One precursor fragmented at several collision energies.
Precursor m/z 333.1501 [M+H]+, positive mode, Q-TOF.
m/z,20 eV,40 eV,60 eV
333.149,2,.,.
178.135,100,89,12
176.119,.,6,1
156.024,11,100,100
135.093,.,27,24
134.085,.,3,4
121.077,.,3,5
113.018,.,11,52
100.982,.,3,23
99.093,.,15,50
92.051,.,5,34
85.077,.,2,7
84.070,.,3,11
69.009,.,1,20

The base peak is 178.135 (C10H16N3+) when the collision energy is low and 156.024 (C5H6N3OS+) when it is high.
Question: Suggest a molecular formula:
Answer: C15H20N6OS
Question: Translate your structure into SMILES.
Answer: CCc1nnc(NC(=O)N2CCN(Cc3ccccn3)CC2)s1
Question: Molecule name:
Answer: N-(5-ethyl-1,3,4-thiadiazol-2-yl)-4-[(pyridin-2-yl)methyl]piperazine-1-carboxamide
